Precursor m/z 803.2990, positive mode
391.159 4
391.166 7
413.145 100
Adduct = [2M+Na]+
Formula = C21H21F3N2O2
Instrument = Bruker timsTOF Pro 2
Collision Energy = 20 eV
Ccs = 269.5
